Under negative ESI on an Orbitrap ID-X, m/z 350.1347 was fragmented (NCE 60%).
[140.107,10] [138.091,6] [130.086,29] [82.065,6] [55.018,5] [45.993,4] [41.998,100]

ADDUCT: [M-H]-
FORMULA: C16H21N3O6
PRECURSOR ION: C16H20N3O6-
DIAGNOSTIC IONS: 41.998 = cyanate
SMILES: CC(C)CC(NC(=O)CCNC(=O)c1ccc([N+](=O)[O-])cc1)C(=O)O
